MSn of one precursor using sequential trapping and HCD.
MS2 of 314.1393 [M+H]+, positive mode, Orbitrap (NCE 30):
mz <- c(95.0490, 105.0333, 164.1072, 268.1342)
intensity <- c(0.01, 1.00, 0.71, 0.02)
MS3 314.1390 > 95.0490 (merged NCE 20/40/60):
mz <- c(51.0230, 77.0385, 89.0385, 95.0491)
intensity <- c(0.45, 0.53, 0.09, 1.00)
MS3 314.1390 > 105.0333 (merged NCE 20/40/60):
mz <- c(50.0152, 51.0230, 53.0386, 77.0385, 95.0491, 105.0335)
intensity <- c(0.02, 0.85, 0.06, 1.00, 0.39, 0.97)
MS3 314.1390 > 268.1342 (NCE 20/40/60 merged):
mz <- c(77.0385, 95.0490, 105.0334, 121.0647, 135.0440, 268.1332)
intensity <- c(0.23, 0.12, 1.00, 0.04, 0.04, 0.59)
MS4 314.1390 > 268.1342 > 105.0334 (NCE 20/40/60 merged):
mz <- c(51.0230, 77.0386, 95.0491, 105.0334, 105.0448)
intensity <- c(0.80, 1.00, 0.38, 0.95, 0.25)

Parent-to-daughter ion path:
C18H20NO4+ -(C12H13NO3)-> C6H7O+
C18H20NO4+ -(C11H15NO3)-> C7H5O+
C18H20NO4+ -(CH2O2)-> C17H18NO2+ -(C10H13NO)-> C7H5O+
Question: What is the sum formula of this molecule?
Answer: C18H19NO4
Question: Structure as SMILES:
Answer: OC(=O)C(Cc1ccccc1OC)N(C)C(=O)c1ccccc1
